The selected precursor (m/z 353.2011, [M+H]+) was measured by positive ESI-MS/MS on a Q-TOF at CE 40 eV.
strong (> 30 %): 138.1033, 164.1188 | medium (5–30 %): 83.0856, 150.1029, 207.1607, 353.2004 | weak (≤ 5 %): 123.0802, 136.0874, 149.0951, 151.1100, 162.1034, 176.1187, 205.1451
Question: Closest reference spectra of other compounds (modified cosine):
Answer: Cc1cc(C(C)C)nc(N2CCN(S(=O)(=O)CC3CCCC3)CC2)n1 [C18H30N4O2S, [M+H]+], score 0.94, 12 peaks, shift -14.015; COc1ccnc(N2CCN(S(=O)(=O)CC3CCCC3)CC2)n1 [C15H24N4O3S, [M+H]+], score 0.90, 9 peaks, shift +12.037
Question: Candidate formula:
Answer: C17H28N4O2S
Question: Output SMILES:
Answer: CC(C)c1ccnc(N2CCN(S(=O)(=O)CC3CCCC3)CC2)n1
